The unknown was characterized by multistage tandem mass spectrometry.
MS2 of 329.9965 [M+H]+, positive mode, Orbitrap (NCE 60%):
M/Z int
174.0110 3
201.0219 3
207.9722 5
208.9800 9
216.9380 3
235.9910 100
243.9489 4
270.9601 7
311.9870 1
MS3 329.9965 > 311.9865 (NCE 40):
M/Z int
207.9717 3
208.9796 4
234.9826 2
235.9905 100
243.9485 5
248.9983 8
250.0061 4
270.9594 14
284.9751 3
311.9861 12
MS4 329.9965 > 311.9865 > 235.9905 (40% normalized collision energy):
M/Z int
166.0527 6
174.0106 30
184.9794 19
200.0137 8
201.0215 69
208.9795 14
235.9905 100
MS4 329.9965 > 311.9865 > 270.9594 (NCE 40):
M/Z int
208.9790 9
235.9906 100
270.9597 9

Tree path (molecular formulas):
C13H11Cl3N3O+ -(H2O)-> C13H9Cl3N3+ -(C2H3ClN)-> C11H6Cl2N2+
C13H11Cl3N3O+ -(H2O)-> C13H9Cl3N3+ -(C2H3N)-> C11H6Cl3N2+
Question: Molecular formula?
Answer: C13H10Cl3N3O
Question: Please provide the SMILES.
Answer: CNC(=O)c1ccc(-c2cc(Cl)cc(Cl)c2Cl)c(N)n1
